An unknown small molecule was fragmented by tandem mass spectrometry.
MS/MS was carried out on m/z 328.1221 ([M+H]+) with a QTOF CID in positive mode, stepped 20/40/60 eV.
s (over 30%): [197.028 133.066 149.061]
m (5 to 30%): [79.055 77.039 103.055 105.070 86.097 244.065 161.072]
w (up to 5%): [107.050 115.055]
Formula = C15H21NO5S
Smiles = CCC(C)N(CC(=O)O)S(=O)(=O)c1ccc2c(c1)CC(C)O2
